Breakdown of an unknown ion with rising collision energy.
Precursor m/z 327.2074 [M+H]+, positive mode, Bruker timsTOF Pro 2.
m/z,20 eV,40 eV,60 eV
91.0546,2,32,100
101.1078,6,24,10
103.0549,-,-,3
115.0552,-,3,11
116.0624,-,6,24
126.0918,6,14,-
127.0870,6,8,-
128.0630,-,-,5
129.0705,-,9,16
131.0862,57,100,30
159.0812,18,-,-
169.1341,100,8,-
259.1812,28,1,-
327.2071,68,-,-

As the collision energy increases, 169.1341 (C9H17N2O+) gives way to 91.0546 (C7H7+) as the dominant ion.
Base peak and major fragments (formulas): 259.1812 C16H23N2O+, 169.1341 C9H17N2O+, 159.0812 C11H11O+, 131.0862 C10H11+, 129.0705 C10H9+, 126.0918 C7H12NO+, 116.0624 C9H8+, 115.0552 C9H7+
Molecular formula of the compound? C20H26N2O2
Connectivity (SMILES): O=C(C1CC1)N1CCCN(C(=O)C(c2ccccc2)C2CC2)CC1
